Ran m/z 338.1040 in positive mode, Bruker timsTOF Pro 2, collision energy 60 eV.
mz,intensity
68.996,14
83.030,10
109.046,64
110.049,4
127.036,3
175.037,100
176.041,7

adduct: [M+H]+
formula: C14H18F3NO3S
smiles: CCN(Cc1ccc(OC(F)(F)F)cc1)C1CCS(=O)(=O)C1
name: 3-[ethyl({[4-(trifluoromethoxy)phenyl]methyl})amino]-1lambda6-thiolane-1,1-dione
